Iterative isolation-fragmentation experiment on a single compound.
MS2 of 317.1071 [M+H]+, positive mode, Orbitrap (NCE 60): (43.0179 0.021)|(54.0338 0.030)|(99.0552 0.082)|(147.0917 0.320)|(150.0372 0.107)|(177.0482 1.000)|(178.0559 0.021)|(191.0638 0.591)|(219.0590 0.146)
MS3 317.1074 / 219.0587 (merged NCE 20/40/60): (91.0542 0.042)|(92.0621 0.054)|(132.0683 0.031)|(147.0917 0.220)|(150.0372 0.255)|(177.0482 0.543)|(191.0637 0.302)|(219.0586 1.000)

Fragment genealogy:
C15H17N4O2S+, minus C4H6N2O gives C11H11N2OS+
Formula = C15H16N4O2S
Smiles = Cc1cc(NC(=O)CSc2nc3cc(C)c(C)cc3[nH]2)no1
